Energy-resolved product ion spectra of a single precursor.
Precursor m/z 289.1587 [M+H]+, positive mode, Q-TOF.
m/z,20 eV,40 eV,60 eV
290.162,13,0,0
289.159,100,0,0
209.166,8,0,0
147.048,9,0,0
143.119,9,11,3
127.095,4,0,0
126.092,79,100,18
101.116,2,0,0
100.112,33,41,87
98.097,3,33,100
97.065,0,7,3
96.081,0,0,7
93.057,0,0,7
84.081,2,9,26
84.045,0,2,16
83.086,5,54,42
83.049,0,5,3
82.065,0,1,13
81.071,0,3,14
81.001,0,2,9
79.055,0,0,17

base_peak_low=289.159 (C13H25N2O3S+); base_peak_high=98.097 (C6H12N+)
{"formula": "C13H24N2O3S", "smiles": "C1CN(C(=O)NCC2(CS(C)(=O)=O)CC2)CC1CC", "name": "3-ethyl-N-{[1-(methanesulfonylmethyl)cyclopropyl]methyl}pyrrolidine-1-carboxamide"}
